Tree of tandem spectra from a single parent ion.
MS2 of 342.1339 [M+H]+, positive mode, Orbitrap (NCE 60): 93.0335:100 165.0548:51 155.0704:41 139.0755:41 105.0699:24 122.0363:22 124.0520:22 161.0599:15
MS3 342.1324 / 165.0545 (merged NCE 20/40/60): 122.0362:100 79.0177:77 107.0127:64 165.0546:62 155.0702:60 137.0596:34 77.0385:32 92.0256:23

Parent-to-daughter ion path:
C19H20NO5+, minus C10H11NO2 gives C9H9O3+
Question: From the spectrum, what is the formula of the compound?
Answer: C19H19NO5
Question: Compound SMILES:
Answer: COc1cc(OC)cc(C(=O)NCC(c2ccco2)c2ccco2)c1
